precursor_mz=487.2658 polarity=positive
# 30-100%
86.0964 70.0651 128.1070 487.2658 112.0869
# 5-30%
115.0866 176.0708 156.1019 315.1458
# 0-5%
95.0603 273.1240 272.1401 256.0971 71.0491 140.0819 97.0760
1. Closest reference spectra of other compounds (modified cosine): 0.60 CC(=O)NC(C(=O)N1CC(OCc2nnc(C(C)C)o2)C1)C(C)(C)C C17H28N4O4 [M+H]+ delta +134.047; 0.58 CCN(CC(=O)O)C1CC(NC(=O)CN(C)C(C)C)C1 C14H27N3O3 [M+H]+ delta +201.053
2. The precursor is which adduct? [M+H]+
3. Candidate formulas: C26H41Cl2FN2O (+1.1 ppm), C24H34N6O5 (-1.1 ppm), C30H32F2N4 (-2.0 ppm), C17H40ClN8O4P (-2.8 ppm); 83 CHNOPSFCl formulas within 5 ppm
4. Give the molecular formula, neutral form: C24H34N6O5
5. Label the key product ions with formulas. 315.1458 C16H19N4O3+, 176.0708 C10H10NO2+, 156.1019 C8H14NO2+, 128.1070 C7H14NO+, 112.0869 C5H10N3+, 95.0603 C5H7N2+, 86.0964 C5H12N+, 70.0651 C4H8N+
6. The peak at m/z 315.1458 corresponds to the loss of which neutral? C8H16N2O2
7. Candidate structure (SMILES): CC(=O)NC(CC(C)C)C(=O)NC(CCCN=C(N)N)C(=O)Nc1ccc2c(C)cc(=O)oc2c1
8. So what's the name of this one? Ac-Leu-Arg-AMC
9. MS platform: Orbitrap ID-X
10. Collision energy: merged NCE 20/45/60
